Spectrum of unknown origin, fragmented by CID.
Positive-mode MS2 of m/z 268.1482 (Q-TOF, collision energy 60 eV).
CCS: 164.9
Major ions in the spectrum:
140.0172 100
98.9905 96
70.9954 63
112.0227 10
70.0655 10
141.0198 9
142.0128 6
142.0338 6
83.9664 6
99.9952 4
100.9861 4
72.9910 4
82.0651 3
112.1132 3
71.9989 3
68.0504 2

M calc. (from [M+H]+): 268.1482 - 1.0073 = 267.1409 Da
Candidates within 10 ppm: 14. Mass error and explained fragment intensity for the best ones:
C13H21N3OS +1.5 ppm, 91%
C10H22FN3O2S -2.8 ppm, 25%
C11H26NO2PS -4.7 ppm, 25%
C10H19F2N3O3 +5.5 ppm, 84%
Flag: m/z 112.0227 has no C10H19F2N3O3-derived formula; C13H21N3OS gives C5H6NS+.
Top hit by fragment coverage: C13H21N3OS [+1.5 ppm, RDBE 5]
Major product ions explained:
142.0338 C6H8NOS+, loss of C7H14N2
140.0172 C6H6NOS+, loss of C7H16N2
112.0227 C5H6NS+, loss of C8H16N2O
82.0651 C5H8N+, loss of C8H14N2OS
70.0655 C4H8N+, loss of C9H14N2OS; pyrrolinium (proline/pyrrolidine immonium)
Each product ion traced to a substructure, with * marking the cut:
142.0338 *C(=O)c1nc(C)sc1C
140.0172 *C(=O)c1nc(C)sc1C
112.0227 *c1nc(C)sc1C
82.0651 *C(C)C(*)(C)CN
Hence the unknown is s1c(C)nc(C(=O)N2CC(C)C(C)(CN)C2)c1C, corresponding to C13H21N3OS.
